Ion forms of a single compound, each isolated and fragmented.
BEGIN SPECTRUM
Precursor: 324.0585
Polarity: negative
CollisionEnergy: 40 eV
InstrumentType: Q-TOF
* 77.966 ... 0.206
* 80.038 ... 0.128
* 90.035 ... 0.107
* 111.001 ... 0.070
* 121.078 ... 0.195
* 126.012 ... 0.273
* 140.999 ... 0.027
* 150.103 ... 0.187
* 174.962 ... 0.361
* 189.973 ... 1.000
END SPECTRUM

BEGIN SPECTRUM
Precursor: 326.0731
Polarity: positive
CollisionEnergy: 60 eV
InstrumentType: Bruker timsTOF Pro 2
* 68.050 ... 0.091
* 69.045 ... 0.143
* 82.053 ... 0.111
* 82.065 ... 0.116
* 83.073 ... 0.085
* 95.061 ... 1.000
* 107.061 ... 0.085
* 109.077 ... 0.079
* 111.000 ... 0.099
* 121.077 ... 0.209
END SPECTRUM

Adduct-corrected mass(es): 325.0658 from 324.0585 as [M-H]-, 325.0658 from 326.0731 as [M+H]+.
Neutral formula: C14H16ClN3O2S. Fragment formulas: from the [M-H]- precursor, 189.973 C6H5ClNO2S-; 174.962 C6H4ClO2S-; 150.103 C8H12N3-; 121.078 C7H9N2-; 77.966 NO2S-. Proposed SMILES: O=S(=O)(c1ccccc1Cl)N1CCCC(c2ncc[nH]2)C1.
